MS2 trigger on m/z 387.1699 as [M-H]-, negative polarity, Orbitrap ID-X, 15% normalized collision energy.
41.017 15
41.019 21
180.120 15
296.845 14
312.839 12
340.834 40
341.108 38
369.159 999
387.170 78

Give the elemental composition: C17H24BF3N2O4. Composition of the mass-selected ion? C17H23BF3N2O4-. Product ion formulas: 369.159 C17H21BF3N2O3-. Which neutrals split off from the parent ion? H2O (water) to 369.159. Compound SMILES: c1(C(F)(F)F)ccccc1C(=O)NC(C)(C)C(=O)NC(CC(C)C)B(O)O.
